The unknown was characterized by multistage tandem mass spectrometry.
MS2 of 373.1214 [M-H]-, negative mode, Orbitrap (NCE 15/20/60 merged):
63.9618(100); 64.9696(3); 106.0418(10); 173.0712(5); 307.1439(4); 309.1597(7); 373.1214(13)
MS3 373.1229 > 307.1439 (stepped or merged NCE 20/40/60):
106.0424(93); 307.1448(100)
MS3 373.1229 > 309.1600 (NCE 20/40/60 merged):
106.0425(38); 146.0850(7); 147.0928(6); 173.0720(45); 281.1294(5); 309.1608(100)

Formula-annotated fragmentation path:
C19H21N2O4S- -(H2O2S)-> C19H19N2O2-
C19H21N2O4S- -(O2S)-> C19H21N2O2-
Formula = C19H22N2O4S
Smiles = CCOc1ccc(CC(=O)Nc2ccc(N3CCCS3(=O)=O)cc2)cc1
